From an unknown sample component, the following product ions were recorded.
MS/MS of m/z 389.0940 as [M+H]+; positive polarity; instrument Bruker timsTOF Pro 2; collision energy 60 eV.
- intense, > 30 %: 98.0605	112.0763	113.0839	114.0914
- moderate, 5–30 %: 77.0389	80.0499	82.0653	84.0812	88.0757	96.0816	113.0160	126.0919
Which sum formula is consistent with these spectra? C16H21ClN2O5S
Propose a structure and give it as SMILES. Cc1c(C(=O)O)cc(Cl)cc1S(=O)(=O)N1CCC2OCCN(C)C2C1
